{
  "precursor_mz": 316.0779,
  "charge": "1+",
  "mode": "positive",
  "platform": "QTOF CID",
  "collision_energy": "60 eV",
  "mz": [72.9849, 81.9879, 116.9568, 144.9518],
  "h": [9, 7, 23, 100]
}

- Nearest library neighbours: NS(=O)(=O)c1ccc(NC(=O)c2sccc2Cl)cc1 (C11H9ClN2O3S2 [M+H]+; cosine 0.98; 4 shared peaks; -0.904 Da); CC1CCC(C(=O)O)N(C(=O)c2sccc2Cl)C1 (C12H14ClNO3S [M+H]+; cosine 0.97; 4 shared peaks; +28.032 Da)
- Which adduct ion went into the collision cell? [M+H]+
- Possible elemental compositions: C11H12F2N5O2P (+3.0 ppm), C14H18ClNO3S (+3.3 ppm), C10H14FN7S2 (-9.5 ppm); 60 CHNOPSFCl formulas within 10 ppm
- Anyone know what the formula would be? C14H18ClNO3S
- Top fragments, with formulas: 144.9518 C5H2ClOS+, 116.9568 C4H2ClS+, 81.9879 C4H2S+
- Deduced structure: CC(C)(C(=O)O)C1CCCN(C(=O)c2ccsc2Cl)C1
